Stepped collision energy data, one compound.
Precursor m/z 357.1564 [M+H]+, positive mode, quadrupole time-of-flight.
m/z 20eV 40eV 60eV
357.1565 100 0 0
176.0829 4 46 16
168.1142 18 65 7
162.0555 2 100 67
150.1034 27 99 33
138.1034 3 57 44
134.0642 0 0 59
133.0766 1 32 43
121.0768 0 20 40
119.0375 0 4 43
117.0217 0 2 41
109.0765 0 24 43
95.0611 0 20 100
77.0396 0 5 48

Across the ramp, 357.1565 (C18H21N4O4+) is the base peak at the low end and 95.0611 (C5H7N2+) at the high end.
1. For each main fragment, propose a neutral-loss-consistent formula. 176.0829 C9H10N3O+; 168.1142 C8H14N3O+; 162.0555 C9H8NO2+; 150.1034 C8H12N3+; 138.1034 C7H12N3+; 133.0766 C8H9N2+; 121.0768 C7H9N2+; 109.0765 C6H9N2+
2. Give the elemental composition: C18H20N4O4
3. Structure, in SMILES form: COc1ccc2onc(CC(=O)NC3CCOC3c3ccnn3C)c2c1
